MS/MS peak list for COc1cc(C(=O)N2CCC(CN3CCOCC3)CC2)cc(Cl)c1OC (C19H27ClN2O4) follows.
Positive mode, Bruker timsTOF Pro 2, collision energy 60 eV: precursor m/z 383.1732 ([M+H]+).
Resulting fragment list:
TALL [>30%]: [155.9980; 199.0166]
MEDIUM [5-30%]: [77.0392; 79.0549; 93.0337; 100.0078; 108.0576; 111.0003; 121.0289; 125.9872; 128.0029; 136.0529; 140.9744; 143.0263; 154.9902; 171.0213]
Collision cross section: 188.7
